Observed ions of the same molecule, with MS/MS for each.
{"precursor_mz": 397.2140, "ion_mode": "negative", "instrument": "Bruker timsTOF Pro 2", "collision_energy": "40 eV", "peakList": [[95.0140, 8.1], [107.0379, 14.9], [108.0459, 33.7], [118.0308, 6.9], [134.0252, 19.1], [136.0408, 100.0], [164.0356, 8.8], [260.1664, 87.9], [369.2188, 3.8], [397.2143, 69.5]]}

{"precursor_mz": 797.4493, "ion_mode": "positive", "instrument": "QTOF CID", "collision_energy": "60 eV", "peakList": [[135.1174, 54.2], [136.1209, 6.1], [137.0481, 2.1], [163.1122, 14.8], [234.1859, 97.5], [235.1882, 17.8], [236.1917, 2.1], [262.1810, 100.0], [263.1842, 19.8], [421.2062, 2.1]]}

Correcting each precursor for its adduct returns 398.2213 from 397.2140 as [M-H]-; 398.2210 from 797.4493 as [2M+H]+.
Provide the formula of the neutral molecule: C23H30N2O4
Formula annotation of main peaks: from the [2M+H]+ precursor, 262.1810 C16H24NO2+, 234.1859 C15H24NO+, 163.1122 C11H15O+, 135.1174 C10H15+
Enter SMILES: CC(C)C(NC(=O)C12CC3CC(CC(C3)C1)C2)C(=O)Nc1ccc2c(c1)OCO2
Name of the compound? 2-[(adamantan-1-yl)formamido]-N-(1,3-dioxaindan-5-yl)-3-methylbutanamide
